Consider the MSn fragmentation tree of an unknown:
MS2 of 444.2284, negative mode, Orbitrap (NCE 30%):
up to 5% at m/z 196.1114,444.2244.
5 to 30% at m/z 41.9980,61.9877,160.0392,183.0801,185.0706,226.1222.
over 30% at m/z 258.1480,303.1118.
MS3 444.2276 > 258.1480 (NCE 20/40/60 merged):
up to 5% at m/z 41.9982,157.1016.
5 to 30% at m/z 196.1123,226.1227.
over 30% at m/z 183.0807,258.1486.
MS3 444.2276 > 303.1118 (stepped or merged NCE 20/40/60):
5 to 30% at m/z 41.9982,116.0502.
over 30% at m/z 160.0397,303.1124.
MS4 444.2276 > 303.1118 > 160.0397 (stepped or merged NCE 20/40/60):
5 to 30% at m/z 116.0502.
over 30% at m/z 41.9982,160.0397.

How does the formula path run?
C27H30N3O3- -(C11H10N2O)-> C16H20NO2-
C27H30N3O3- -(C8H15NO)-> C19H15N2O2- -(C10H9N)-> C9H6NO2-
Q: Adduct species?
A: [M-H]-
Q: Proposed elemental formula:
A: C27H31N3O3
Q: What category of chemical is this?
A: Isoquinolones and derivatives
Q: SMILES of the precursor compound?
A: COCCN1C(=O)c2ccccc2C(C(=O)NCCc2c[nH]c3ccccc23)C12CCCC2
